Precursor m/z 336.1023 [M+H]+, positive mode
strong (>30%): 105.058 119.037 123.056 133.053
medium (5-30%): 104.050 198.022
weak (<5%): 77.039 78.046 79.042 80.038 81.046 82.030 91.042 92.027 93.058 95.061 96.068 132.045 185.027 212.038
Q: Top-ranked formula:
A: C15H17N3O4S
Q: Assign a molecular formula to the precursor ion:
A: C15H18N3O4S+
Q: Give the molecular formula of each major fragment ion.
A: 212.038 C9H10NO3S+; 198.022 C8H8NO3S+; 133.053 C8H7NO+; 132.045 C8H6NO+; 123.056 C6H7N2O+; 105.058 C7H7N+; 104.050 C7H6N+; 77.039 C6H5+
Q: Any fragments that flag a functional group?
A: 77.039 = phenyl
Q: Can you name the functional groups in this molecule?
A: amide, sulfone, benzene ring, pyrazole
Q: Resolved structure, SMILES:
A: c1c(C)nn(C)c1C(=O)N1CCOc2ccc(S(C)(=O)=O)cc21
Q: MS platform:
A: Bruker timsTOF Pro 2
Q: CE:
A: 60 eV
Q: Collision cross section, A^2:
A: 169.8
